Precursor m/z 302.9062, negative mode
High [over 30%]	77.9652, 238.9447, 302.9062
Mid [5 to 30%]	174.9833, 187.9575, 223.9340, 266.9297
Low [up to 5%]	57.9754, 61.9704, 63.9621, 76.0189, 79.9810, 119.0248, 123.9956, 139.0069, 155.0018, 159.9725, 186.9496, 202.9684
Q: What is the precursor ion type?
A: [M-H]-
Q: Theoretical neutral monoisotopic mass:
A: 303.9146
Q: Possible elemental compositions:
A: C8H2ClF4O2PS (-1.0 ppm), C6H6Cl2N2O4S2 (-3.7 ppm), C7F4O5S2 (+3.8 ppm); 10 CHNOPSFCl formulas within 5 ppm
Q: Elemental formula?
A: C6H6Cl2N2O4S2
Q: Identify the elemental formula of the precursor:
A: C6H5Cl2N2O4S2-
Q: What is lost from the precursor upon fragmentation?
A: ClH (hydrogen chloride) to 266.9297
Q: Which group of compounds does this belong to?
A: Benzenoids > Benzene and substituted derivatives > Benzenesulfonamides
Q: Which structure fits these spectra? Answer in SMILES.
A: Clc1c(Cl)cc(S(N)(=O)=O)cc1S(N)(=O)=O
Q: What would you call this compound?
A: dichlorphenamide
Q: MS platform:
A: Orbitrap ID-X, MSn scans merged into one pseudo-MS2
Q: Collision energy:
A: merged NCE 20/30/40/60
